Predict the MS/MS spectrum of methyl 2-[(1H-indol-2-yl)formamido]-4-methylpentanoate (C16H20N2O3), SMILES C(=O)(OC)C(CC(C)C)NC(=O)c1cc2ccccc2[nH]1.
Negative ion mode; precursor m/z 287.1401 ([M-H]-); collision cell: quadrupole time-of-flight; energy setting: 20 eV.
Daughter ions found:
S (above 30% of base peak) | 255.114 [C15H15N2O2-]
M (5-30%) | 198.044 [C11H6N2O2-],211.125 [C14H15N2-],227.120 [C14H15N2O-],287.141 [C16H19N2O3-]
W (below 5%) | 212.059 [C12H8N2O2-]
Collision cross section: 177.2
